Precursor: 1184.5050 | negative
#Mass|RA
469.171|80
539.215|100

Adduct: [M+HCOO]-
Formula: C58H73N7O17
Class: Organic acids and derivatives > Carboxylic acids and derivatives > Amino acids, peptides, and analogues
Smiles: CCCCCOc1ccc(-c2ccc(-c3ccc(C(=O)NC4CC(O)C(O)NC(=O)C5C(O)C(C)CN5C(=O)C(C(C)O)NC(=O)C(C(O)C(O)c5ccc(O)cc5)NC(=O)C5CC(O)CN5C(=O)C(C(C)O)NC4=O)cc3)cc2)cc1
Name: Anidulafungin
Instrument: Orbitrap ID-X
Collision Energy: NCE 20%
